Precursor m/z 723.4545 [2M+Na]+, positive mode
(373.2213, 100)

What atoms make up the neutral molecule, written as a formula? C18H30N4O3. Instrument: Bruker timsTOF Pro 2. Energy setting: 40 eV. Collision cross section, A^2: 284.6.
